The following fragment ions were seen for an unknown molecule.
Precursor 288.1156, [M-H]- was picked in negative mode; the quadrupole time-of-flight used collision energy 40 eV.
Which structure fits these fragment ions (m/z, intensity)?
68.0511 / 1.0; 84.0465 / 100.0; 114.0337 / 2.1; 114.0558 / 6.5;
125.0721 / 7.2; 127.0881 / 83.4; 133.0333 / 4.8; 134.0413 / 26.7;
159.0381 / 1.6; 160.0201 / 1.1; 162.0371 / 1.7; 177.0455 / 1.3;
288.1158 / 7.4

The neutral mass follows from [M-H]- as 288.1156 + 1.0073 = 289.1229 Da.
Of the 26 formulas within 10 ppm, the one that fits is C15H16FN3O2 (+0.8 ppm, RDBE 9).
How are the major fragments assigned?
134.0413 C8H5FN-, loss of C7H10N2O2
133.0333 C8H4FN-, loss of C7H11N2O2
127.0881 C6H11N2O-, loss of C9H4FNO
125.0721 C6H9N2O-, loss of C9H6FNO
84.0465 C4H6NO-, loss of C11H9FN2O
The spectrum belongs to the C15H16FN3O2 compound CNC(=O)C1CCN(C(=O)c2c[nH]c3cccc(F)c23)C1.
